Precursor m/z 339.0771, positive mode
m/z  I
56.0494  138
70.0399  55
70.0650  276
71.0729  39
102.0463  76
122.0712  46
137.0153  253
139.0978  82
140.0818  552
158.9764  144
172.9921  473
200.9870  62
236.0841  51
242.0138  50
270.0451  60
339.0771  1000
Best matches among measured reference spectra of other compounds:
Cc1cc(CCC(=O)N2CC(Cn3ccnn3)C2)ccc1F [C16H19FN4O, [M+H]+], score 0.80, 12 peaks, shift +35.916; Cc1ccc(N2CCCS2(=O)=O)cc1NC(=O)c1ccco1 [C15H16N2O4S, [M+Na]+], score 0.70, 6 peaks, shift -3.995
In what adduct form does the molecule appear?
[M+H]+
Formula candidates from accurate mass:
C10H21ClFO7P (+0.2 ppm), C16H13F3N2OS (-0.7 ppm), C15H16Cl2N4O (-0.9 ppm), C10H12F6N2O4 (-0.9 ppm), C11H16F5O4P (-2.4 ppm); 58 CHNOPSFCl formulas within 5 ppm
Elemental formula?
C15H16Cl2N4O
Give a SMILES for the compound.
O=C(CCc1c(Cl)cccc1Cl)N1CC(Cn2ccnn2)C1
Which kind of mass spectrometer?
Orbitrap ID-X
CE:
stepped or merged NCE 20/30/60
